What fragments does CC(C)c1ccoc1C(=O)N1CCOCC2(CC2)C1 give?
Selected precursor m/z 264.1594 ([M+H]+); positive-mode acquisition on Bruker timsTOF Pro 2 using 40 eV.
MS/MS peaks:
1) 137.0607 100
2) 109.0293 49
3) 91.0552 39
4) 109.0657 34
5) 81.0710 27
6) 180.1027 20
7) 79.0557 20
8) 119.0501 19
9) 77.0396 11
10) 107.0508 7
11) 95.0503 6
12) 165.0791 6
13) 81.0347 5
14) 181.0869 4
15) 93.0708 4
16) 164.0706 2
Ion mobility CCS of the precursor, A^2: 159.8
